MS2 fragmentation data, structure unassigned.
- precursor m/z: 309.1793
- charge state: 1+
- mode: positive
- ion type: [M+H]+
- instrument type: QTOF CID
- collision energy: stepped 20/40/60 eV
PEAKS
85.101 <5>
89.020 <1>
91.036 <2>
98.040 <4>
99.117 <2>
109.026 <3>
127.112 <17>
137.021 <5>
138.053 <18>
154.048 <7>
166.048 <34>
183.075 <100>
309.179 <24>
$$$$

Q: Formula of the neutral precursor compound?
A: C14H23F3N2O2
Q: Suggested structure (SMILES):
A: CC(CC(=O)N1CC(C(N)=O)C(C(F)(F)F)C1)C(C)(C)C
